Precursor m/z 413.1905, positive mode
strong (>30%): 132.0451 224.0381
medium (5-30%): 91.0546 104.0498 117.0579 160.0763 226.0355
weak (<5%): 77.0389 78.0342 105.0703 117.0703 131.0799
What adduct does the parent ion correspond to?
[M+H]+
Candidate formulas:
C13H29FN8O2S2 (-1.6 ppm), C23H28N2O3S (+2.8 ppm), C21H30F2N2S2 (+3.3 ppm), C18H34FO5PS (-4.0 ppm), C24H21FN6 (+5.0 ppm); 128 CHNOPSFCl formulas within 10 ppm
Top-ranked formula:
C23H28N2O3S
What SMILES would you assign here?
CCC(c1ccccc1)C1CCCN1C(=O)c1ccc(N2CCCS2(=O)=O)cc1
Instrument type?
Bruker timsTOF Pro 2
CE:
60 eV
CCS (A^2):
203.4
